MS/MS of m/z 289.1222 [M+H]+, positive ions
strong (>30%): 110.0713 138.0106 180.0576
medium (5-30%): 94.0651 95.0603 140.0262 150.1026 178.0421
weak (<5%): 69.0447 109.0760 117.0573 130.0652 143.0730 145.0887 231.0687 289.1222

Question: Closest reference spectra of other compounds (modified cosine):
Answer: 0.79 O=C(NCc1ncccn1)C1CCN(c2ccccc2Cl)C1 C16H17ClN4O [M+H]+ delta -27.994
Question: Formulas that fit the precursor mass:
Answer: C15H17ClN4 (+2.6 ppm), C7H15F3N6O3 (-2.9 ppm), C11H22ClFO5 (+3.3 ppm); 20 CHNOPSFCl formulas within 5 ppm
Question: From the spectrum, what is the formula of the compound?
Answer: C15H17ClN4
Question: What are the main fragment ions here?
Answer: 180.0576 C10H11ClN+, 138.0106 C7H5ClN+, 110.0713 C5H8N3+
Question: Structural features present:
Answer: aniline nitrogen, benzene ring, pyrrolidine, pyrimidine, aryl chloride
Question: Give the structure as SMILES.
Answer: Cc1nccc(NC2CCN(c3ccc(Cl)cc3)C2)n1
Question: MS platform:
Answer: Orbitrap ID-X
Question: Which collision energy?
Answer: 45% (normalized)
